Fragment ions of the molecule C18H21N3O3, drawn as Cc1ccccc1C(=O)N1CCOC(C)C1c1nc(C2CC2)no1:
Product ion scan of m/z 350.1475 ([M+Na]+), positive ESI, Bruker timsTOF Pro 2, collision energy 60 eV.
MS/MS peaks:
34.9882|4,91.0554|100 C7H7+,94.0660|52,119.0594|36 C7H7N2+,121.0767|55 C7H9N2+
122.0598|82 C7H8NO+,133.0766|70 C8H9N2+,147.0924|33 C9H11N2+
Collision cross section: 186.3
